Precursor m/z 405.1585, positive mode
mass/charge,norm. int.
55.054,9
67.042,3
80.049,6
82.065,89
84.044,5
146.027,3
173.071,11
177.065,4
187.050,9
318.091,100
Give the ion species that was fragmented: [M+H]+. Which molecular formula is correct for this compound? C19H24N4O4S. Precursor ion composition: C19H25N4O4S+. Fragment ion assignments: 318.091 C15H16N3O3S+, 173.071 C10H9N2O+, 82.065 C5H8N+. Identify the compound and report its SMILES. c1ccccc1-c1ccc(=O)n(C2CCN(S(=O)(=O)N3CCOCC3)CC2)n1. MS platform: Orbitrap ID-X, MSn scans merged into one pseudo-MS2. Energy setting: NCE 20/30/40/60 merged.
